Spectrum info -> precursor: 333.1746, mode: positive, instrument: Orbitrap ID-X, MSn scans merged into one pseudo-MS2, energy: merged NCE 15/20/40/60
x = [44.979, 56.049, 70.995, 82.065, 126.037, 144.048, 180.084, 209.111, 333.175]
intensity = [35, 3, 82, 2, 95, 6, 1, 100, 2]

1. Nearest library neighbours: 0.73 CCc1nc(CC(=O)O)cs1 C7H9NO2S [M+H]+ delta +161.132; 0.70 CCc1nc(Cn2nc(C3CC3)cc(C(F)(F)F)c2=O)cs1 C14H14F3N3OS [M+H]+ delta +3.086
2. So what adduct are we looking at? [M+H]+
3. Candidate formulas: C17H24N4OS (+0.7 ppm), C12H27F2N2O4P (-1.0 ppm), C13H27ClF2N2O3 (-1.5 ppm), C15H26FN2O3P (+2.5 ppm), C14H22F6N2 (-4.2 ppm); 19 CHNOPSFCl formulas within 5 ppm
4. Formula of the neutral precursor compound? C17H24N4OS
5. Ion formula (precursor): C17H25N4OS+
6. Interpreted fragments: 209.111 C11H17N2S+, 126.037 C6H8NS+, 56.049 C3H6N+
7. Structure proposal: CCc1nc(CN2CCCCC2c2nnc(C3CCC3)o2)cs1
